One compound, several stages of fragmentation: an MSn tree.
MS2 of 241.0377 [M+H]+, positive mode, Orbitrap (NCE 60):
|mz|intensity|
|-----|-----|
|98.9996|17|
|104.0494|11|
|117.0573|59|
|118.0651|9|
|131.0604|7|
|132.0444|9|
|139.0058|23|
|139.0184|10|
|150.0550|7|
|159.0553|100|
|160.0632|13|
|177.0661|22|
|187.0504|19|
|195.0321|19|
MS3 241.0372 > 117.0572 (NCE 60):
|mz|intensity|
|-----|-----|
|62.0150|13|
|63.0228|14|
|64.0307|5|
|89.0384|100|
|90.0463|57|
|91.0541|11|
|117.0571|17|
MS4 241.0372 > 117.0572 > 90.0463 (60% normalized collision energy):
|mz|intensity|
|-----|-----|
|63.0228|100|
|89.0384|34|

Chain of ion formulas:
C10H10ClN2O3+ -(C2H3ClNO3)-> C8H7N+ -(CHN)-> C7H6+
1. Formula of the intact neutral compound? C10H9ClN2O3
2. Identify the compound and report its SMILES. O=C(O)c1ccc(Cl)c(N2CCNC2=O)c1
